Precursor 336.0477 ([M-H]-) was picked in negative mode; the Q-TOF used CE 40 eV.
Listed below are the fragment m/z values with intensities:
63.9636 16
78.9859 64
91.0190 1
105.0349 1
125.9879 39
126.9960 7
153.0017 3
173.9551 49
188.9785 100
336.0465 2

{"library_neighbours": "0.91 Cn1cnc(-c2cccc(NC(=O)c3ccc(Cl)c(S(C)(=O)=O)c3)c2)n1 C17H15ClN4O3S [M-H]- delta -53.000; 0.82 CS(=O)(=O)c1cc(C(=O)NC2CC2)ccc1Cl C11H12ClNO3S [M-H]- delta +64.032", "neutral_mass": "337.0539", "formula": "C16H16ClNO3S", "fragments": "188.9785 C7H6ClO2S-, 173.9551 C6H3ClO2S-, 78.9859 CH3O2S-, 63.9636 O2S-", "smiles": "c1ccc(NC(=O)c2ccc(Cl)c(S(C)(=O)=O)c2)cc1CC"}
